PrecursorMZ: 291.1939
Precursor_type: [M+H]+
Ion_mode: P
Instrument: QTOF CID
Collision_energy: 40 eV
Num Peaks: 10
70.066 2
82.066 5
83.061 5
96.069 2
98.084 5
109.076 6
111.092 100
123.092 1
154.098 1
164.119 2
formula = C14H22N6O
smiles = Cc1noc(C2CN(CCc3ccnn3C)CCN2C)n1
